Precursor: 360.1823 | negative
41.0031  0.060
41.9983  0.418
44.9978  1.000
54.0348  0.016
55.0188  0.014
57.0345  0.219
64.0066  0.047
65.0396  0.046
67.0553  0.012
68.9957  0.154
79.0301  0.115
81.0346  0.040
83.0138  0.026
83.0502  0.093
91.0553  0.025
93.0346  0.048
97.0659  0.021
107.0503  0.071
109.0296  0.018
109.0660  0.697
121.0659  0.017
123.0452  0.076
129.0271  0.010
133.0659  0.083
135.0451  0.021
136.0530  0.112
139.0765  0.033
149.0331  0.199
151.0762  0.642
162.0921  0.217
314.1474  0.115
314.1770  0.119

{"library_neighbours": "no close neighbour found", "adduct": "[M+HCOO]-", "neutral_mass": "315.1834", "formula": "C19H25NO3", "diagnostic_ions": "41.9983 = cyanate", "smiles": "CCC(C(=O)NCCC(O)c1cc(C)oc1C)c1ccccc1", "instrument": "Orbitrap ID-X, MSn scans merged into one pseudo-MS2", "collision_energy": "merged NCE 15/20/40/60"}
